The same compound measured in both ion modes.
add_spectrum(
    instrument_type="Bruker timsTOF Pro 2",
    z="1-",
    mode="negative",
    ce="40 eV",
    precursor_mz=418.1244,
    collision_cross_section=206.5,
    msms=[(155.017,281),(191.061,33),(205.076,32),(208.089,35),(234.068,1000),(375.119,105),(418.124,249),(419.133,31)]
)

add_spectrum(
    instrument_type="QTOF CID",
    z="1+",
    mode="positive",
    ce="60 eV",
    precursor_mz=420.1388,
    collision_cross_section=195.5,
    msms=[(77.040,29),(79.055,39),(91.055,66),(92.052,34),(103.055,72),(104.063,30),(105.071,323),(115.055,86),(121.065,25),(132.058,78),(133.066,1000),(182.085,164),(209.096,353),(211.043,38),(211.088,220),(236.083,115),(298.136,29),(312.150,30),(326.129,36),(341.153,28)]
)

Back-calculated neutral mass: 419.1317 from 418.1244 as [M-H]-, 419.1315 from 420.1388 as [M+H]+.
Question: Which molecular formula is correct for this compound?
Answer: C23H21N3O3S
Question: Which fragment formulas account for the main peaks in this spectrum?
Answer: from the [M+H]+ precursor, 236.083 C14H10N3O+, 209.096 C15H13O+, 133.066 C9H9O+, 115.055 C9H7+, 105.071 C8H9+
Question: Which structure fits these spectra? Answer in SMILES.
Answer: CCc1ccc(S(C)(=O)=O)cc1C(=O)Nc1ccc(-c2nc3ccccc3[nH]2)cc1
Question: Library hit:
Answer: N-[4-(1H-1,3-benzodiazol-2-yl)phenyl]-2-ethyl-5-methanesulfonylbenzamide
